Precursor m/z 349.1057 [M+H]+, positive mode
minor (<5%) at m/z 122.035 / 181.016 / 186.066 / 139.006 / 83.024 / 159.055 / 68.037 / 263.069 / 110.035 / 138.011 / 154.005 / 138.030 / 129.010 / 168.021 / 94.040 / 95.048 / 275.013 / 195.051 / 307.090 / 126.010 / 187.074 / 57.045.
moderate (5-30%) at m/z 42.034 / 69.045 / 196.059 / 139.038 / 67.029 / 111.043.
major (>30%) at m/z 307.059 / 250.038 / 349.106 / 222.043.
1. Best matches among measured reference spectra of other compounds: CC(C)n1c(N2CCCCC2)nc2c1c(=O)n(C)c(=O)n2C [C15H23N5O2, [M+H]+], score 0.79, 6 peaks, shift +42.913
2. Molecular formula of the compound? C16H17ClN4O3
3. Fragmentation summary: 307.059 C13H12ClN4O3+; 196.059 C7H8N4O3+
4. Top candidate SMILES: CC(C)n1c(Oc2ccccc2Cl)nc2c1c(=O)n(C)c(=O)n2C
5. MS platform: Orbitrap ID-X, MSn scans merged into one pseudo-MS2
6. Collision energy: stepped or merged NCE 20/30/40/60
